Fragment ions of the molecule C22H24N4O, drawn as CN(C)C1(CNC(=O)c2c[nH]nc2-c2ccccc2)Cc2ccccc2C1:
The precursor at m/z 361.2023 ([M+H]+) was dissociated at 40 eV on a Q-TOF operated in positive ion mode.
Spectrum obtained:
big peaks (over 30%): 129.070 [C10H9+] 171.056 [C10H7N2O+]. mid-size peaks (5 to 30%): 128.062 [C10H8+]. small peaks (up to 5%): 127.055 [C10H7+].
CCS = 188.5
